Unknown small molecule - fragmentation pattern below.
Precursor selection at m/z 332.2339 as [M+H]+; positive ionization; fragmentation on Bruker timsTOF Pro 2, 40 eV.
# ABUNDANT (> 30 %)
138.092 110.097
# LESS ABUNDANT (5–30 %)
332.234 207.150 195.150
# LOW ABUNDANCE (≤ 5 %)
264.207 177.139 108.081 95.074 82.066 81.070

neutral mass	331.2260
precursor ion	C19H30N3O2+
fragments	264.207 C15H26N3O+, 207.150 C12H19N2O+, 195.150 C11H19N2O+, 138.092 C8H12NO+, 110.097 C7H12N+, 81.070 C6H9+
formula	C19H29N3O2
rdbe	7
groups	amide, tertiary amine, piperidine, pyrrolidine
smiles	C=CCC(=O)NC1CCC2CN(C(=O)C3CN4CCC3CC4)CC21
